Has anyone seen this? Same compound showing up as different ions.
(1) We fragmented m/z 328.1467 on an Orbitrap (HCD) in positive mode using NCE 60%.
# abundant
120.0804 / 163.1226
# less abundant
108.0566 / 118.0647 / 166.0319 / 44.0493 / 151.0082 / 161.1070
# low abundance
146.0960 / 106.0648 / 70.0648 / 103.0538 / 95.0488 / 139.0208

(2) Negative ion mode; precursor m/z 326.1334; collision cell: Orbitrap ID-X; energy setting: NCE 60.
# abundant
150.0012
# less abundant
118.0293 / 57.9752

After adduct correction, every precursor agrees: 327.1394 from 328.1467 as [M+H]+, 327.1407 from 326.1334 as [M-H]-.
formula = C18H21N3OS
fragments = from the [M-H]- precursor, 57.9752 CNS-
name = N-(4-methoxyphenyl)-4-phenylpiperazine-1-carbothioamide
smiles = COc1ccc(NC(=S)N2CCN(c3ccccc3)CC2)cc1
